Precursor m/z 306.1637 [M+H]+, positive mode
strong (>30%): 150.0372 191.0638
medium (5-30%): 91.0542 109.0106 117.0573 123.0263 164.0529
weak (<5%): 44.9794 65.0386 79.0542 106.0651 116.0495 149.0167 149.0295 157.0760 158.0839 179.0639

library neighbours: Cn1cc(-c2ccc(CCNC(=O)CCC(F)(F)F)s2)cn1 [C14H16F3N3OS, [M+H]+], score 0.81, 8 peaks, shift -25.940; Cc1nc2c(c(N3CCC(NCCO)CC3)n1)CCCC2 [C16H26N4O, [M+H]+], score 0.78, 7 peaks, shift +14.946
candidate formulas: C16H23N3OS (+0.8 ppm), C15H25ClFNO2 (+2.1 ppm), C11H18F3N7 (-3.8 ppm), C13H21F6N (-4.6 ppm); 9 CHNOPSFCl formulas within 5 ppm
formula: C16H23N3OS
rdbe: 7
smiles: Cc1nc(C)c2c(C)c(CNCC3CCCCO3)sc2n1
instrument: Orbitrap ID-X
collision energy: NCE 60%
